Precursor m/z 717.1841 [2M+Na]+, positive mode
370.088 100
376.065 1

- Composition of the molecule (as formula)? C15H16F3NO5
- Annotated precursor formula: C30H32F6N2NaO10+
- Instrument: Bruker timsTOF Pro 2
- Energy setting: 20 eV
- Collision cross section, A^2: 250.1
